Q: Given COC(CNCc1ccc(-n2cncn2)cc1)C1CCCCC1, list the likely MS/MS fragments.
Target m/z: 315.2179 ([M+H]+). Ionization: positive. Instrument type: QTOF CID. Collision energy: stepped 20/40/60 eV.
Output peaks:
158.072 100 C9H8N3+
104.050 58 C7H6N+
131.061 25
77.039 19 C6H5+
315.218 16 C18H27N4O+
283.192 7 C17H23N4+
78.036 5
187.098 4 C10H11N4+
CCS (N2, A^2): 186.9
